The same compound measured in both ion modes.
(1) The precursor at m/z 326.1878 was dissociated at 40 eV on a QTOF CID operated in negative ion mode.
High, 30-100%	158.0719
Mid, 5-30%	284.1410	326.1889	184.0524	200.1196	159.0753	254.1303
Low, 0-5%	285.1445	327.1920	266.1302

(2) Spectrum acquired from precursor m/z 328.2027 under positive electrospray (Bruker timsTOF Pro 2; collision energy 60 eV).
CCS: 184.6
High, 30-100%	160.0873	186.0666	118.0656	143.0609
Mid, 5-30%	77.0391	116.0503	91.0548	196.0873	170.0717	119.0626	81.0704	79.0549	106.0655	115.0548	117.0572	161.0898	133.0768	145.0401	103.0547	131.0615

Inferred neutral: 327.1951 from 326.1878 as [M-H]-, 327.1954 from 328.2027 as [M+H]+
- Molecular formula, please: C19H25N3O2
- Can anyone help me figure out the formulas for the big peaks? from the [M+H]+ precursor, 186.0666 C10H8N3O+, 160.0873 C9H10N3+, 143.0609 C9H7N2+, 91.0548 C7H7+, 77.0391 C6H5+
- 2D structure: CC1OCCCC1C(=O)Nc1cc(-c2ccccc2)nn1C(C)C
